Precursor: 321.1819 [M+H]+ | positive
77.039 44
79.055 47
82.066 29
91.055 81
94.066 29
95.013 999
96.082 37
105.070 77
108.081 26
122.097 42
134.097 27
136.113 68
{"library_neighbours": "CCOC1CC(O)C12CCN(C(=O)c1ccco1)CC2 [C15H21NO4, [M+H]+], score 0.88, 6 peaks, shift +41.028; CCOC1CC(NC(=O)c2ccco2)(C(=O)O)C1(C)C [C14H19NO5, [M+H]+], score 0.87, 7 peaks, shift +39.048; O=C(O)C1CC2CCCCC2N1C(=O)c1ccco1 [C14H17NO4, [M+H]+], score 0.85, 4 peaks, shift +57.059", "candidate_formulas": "C17H30ClFS (+1.7 ppm), C17H24N2O4 (+3.2 ppm), C14H25F5O2 (-8.9 ppm); 28 CHNOPSFCl formulas within 10 ppm", "formula": "C17H24N2O4", "fragments": "136.113 C9H14N+, 122.097 C8H12N+, 105.070 C8H9+, 96.082 C6H10N+, 95.013 C5H3O2+, 91.055 C7H7+, 79.055 C6H7+, 77.039 C6H5+", "groups": "amide, piperidine, furan", "smiles": "CC(=O)NC1CCOC(C2CCCCN2C(=O)c2ccco2)C1", "name": "N-{2-[1-(furan-2-carbonyl)piperidin-2-yl]oxan-4-yl}acetamide", "instrument": "Bruker timsTOF Pro 2", "collision_energy": "60 eV", "ccs": "240.6"}
